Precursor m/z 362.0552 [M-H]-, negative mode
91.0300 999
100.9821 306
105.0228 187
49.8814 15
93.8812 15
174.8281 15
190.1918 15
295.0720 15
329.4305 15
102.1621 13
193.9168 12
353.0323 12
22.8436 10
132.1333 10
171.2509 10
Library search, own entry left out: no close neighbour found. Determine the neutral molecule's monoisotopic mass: 363.0620. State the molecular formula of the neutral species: C14H16ClF2N3O2S. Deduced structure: Cn1cc(C(F)F)c(CNS(=O)(=O)CCc2cccc(Cl)c2)n1. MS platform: Bruker timsTOF Pro 2. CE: 60 eV. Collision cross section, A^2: 185.0.
